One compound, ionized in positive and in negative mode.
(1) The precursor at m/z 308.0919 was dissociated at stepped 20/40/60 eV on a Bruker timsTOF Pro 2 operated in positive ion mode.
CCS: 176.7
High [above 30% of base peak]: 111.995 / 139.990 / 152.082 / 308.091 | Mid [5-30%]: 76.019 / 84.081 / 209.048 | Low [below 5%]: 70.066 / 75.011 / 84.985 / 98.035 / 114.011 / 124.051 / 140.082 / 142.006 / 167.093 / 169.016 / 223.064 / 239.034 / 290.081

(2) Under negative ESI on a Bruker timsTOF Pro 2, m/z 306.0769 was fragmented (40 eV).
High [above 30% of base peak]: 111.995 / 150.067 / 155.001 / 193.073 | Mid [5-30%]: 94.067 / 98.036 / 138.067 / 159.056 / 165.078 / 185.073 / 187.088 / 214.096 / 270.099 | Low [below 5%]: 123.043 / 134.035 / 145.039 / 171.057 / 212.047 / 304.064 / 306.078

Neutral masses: 307.0846 from 308.0919 as [M+H]+, 307.0842 from 306.0769 as [M-H]-.
1. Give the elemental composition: C13H14ClN5O2
2. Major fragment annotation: from the [M+H]+ precursor, 209.048 C10H10ClN2O+, 152.082 C7H10N3O+, 139.990 C6H3ClNO+, 111.995 C5H3ClN+, 76.019 C5H2N+
3. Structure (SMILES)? O=C(c1cncc(Cl)c1)N1CCCCC1c1nc(=O)[nH][nH]1
